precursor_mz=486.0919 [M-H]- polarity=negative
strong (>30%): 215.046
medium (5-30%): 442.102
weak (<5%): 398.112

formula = C23H16F3N3O6
neutral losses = CO2 (carbon dioxide) to 442.102
name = Fulacimstat
smiles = Cn1c(=O)oc2cc(-n3cc(C(=O)O)c(=O)n(C4CCc5c4cccc5C(F)(F)F)c3=O)ccc21
instrument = Orbitrap ID-X
collision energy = NCE 15
